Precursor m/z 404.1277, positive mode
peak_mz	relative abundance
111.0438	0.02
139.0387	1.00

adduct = [M+H]+
neutral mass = 403.1202
formula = C19H21N3O5S
smiles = CCCc1cnc2c(c1SCc1ccc(C(=O)OC)o1)c(=O)n(C)c(=O)n2C
instrument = Orbitrap ID-X
collision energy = NCE 20%
